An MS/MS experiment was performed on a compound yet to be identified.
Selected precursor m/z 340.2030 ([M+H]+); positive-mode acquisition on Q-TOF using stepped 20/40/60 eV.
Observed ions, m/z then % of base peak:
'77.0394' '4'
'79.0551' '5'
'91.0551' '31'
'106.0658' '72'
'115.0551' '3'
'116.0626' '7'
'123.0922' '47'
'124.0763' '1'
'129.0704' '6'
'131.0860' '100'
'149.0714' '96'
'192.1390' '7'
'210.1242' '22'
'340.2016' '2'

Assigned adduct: [M+H]+. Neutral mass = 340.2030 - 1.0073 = 339.1957 Da.
Against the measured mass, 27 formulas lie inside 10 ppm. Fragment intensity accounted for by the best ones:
C17H26FN3O3 -0.3 ppm, 90%
C20H25N3O2 +3.1 ppm, 90%
C17H29N3O2S -6.9 ppm, 90%
Parsimony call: C20H25N3O2 (+3.1 ppm, RDBE 10) beats C17H26FN3O3, which covers the fragments equally but needs more heteroatom kinds.
My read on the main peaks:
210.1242 C10H16N3O2+, loss of C10H10
192.1390 C12H18NO+, loss of C8H8N2O
149.0714 C8H9N2O+, loss of C12H17NO
131.0860 C10H11+, loss of C10H15N3O2
123.0922 C7H11N2+, loss of C13H15NO2
106.0658 C7H8N+, loss of C13H18N2O2
91.0551 C7H7+, loss of C13H19N3O2; benzyl/tropylium
Note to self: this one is Cc1cccnc1CNC(=O)N(CCO)C1CCCc2ccccc21, C20H25N3O2.
A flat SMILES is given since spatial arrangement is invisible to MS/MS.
